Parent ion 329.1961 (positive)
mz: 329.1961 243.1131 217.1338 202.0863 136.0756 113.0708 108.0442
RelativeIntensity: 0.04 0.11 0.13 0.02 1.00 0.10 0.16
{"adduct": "[M+H]+", "formula": "C18H24N4O2", "fragments": "136.0756 C8H10NO+, 113.0708 C5H9N2O+, 108.0442 C6H6NO+", "smiles": "c1cc(CN2CCN(C(=O)c3cccn3C)CC2)cnc1OCC", "name": "1-[(6-ETHOXYPYRIDIN-3-YL)METHYL]-4-(1-METHYL-1H-PYRROLE-2-CARBONYL)PIPERAZINE", "instrument": "Orbitrap ID-X", "collision_energy": "NCE 20"}
